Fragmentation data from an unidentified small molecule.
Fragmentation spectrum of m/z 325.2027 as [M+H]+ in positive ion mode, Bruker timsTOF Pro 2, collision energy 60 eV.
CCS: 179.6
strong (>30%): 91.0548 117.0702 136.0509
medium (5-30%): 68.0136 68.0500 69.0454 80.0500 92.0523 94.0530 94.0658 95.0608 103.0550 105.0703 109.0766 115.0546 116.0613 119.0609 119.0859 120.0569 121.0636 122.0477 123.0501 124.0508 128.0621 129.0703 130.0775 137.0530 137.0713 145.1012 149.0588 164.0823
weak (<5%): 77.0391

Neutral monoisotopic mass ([M+H]+): 325.2027 - 1.0073 = 324.1954 Da
24 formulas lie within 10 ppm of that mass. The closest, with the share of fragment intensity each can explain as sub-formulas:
C19H24N4O +1.3 ppm, 87%
C16H25FN4O2 -2.3 ppm, 89%
C17H29N2O2P -3.8 ppm, 54%
C12H21FN10 +6.0 ppm, 50%
C16H28N4OS -9.1 ppm, 87%
Rather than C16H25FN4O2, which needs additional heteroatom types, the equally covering C19H24N4O is selected (+1.3 ppm, RDBE 10).
Sub-formulas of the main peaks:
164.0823 C8H10N3O+, loss of C11H15N
149.0588 C7H7N3O+, loss of C12H18N
136.0509 C6H6N3O+, loss of C13H19N
119.0859 C9H11+, loss of C10H14N4O
117.0702 C9H9+, loss of C10H16N4O
115.0546 C9H7+, loss of C10H18N4O
91.0548 C7H7+, loss of C12H18N4O; benzyl/tropylium
Portions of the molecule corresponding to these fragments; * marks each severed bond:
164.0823 *C(=O)Nc1cn(C)nc1C1CC1
149.0588 *C(=O)Nc1cn(*)nc1C1CC1
We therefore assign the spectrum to Cn1cc(NC(=O)N2CCCc3ccccc3CC2)c(C2CC2)n1, a compound of formula C19H24N4O.
Isomers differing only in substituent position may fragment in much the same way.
